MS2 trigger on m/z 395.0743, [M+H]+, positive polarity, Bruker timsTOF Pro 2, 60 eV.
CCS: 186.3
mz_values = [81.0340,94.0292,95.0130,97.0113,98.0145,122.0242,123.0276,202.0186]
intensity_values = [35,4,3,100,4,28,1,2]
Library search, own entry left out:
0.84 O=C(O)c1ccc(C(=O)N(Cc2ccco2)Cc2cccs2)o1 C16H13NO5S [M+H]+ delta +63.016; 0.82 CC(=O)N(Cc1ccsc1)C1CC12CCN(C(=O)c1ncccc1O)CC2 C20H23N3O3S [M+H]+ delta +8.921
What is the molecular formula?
C17H18N2O5S2
What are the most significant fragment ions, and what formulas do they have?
122.0242 C6H4NO2+; 97.0113 C5H5S+; 94.0292 C5H4NO+; 81.0340 C5H5O+
Structure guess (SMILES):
CS(=O)(=O)NCc1ccc(C(=O)N(Cc2ccco2)Cc2cccs2)o1
Give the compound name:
N-[(furan-2-yl)methyl]-5-(methanesulfonamidomethyl)-N-[(thiophen-2-yl)methyl]furan-2-carboxamide
